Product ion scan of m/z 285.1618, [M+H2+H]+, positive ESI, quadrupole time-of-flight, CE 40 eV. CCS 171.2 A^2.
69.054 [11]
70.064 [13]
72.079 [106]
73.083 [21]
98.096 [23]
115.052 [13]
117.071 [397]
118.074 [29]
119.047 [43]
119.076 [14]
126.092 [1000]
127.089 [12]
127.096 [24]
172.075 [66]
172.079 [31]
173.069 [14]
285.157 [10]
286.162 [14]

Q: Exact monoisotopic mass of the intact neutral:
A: 282.1402
Q: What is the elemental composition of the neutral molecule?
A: C14H22N2O2S
Q: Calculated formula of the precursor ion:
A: C14H25N2O2S+
Q: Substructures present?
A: alcohol, urea, thiophene
Q: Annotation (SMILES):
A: CCc1ccc(CNC(=O)NC2CCC(O)CC2)s1
